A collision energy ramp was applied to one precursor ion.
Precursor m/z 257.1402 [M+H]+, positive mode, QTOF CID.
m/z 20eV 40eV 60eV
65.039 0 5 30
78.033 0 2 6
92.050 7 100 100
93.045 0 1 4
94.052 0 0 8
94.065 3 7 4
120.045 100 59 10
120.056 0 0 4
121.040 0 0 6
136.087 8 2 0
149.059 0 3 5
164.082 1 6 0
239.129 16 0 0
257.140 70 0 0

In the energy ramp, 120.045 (C7H6NO+) starts as the base peak and 92.050 (C6H6N+) ends as it.
Elemental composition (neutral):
C14H16N4O
In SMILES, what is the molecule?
Cc1ccc(C(=O)Nc2cccnc2N(C)C)cn1
Compound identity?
N-[2-(dimethylamino)pyridin-3-yl]-6-methylpyridine-3-carboxamide
